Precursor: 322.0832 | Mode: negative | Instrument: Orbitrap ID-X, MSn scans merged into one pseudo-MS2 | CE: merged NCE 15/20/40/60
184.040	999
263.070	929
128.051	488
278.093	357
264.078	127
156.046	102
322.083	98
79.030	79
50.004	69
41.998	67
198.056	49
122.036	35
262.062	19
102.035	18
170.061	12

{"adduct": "[M-H]-", "formula": "C17H13N3O4", "fragments": "278.093 C16H12N3O2-, 184.040 C11H6NO2-, 128.051 C9H6N-", "diagnostic_ions": "41.998 = cyanate", "smiles": "O=C(O)COc1ccc(NC(=O)c2ccnnc2)c2ccccc12"}
